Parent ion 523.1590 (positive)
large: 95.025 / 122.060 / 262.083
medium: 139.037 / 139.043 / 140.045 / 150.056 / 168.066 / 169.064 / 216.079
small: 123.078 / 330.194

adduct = [2M+H]+
formula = C12H11N3O4
fragments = 262.083 C12H12N3O4+; 168.066 C8H10NO3+; 150.056 C8H8NO2+; 140.045 C5H6N3O2+; 122.060 C7H8NO+; 95.025 C4H3N2O+
groups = carboxylic acid, amide, furan, pyrazole
smiles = O=C(O)C1c2ccoc2CCN1C(=O)c1cn[nH]c1
instrument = Bruker timsTOF Pro 2
collision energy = 20/40/60 eV combined
ccs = 218.1
